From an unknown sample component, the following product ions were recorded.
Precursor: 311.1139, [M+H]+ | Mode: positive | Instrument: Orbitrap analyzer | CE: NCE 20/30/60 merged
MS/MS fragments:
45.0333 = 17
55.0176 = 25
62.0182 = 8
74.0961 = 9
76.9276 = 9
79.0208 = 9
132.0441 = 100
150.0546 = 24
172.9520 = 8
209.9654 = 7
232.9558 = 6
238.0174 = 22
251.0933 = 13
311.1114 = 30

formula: C16H14N4O3
smiles: COCC(=O)Nc1ccccc1-c1nc(-c2cccnc2)no1
